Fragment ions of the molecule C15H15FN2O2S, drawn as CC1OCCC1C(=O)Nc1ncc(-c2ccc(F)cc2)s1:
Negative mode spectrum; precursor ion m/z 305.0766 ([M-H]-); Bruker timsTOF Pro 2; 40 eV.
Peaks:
30-100%: 153.067 159.036 192.016 193.024. 5-30%: 165.005 166.013 305.077.
CCS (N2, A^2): 172.9
